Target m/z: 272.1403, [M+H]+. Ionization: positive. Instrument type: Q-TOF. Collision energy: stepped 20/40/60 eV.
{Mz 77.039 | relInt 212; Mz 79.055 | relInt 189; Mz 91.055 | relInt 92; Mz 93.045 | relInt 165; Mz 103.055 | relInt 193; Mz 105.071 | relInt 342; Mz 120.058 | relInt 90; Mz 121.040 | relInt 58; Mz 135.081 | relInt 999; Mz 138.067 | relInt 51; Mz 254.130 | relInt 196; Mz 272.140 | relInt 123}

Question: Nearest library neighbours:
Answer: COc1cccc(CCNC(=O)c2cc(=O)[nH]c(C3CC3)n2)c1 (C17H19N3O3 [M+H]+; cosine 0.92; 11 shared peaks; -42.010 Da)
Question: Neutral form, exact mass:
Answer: 271.1321
Question: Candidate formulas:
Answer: C9H23Cl2N5 (-0.1 ppm), C14H22ClNO2 (-3.3 ppm), C15H17N3O2 (+3.5 ppm), C7H21N5O4S (+5.9 ppm); 19 CHNOPSFCl formulas within 10 ppm
Question: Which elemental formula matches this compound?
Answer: C15H17N3O2
Question: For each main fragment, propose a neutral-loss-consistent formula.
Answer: 254.130 C15H16N3O+; 135.081 C9H11O+; 105.071 C8H9+; 103.055 C8H7+; 77.039 C6H5+
Question: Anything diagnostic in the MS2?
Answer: 91.055 = benzyl/tropylium; 77.039 = phenyl
Question: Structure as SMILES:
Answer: c1nc(C(=O)NCCc2cccc(OC)c2)cnc1C
Question: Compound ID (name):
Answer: N-[2-(3-methoxyphenyl)ethyl]-5-methylpyrazine-2-carboxamide
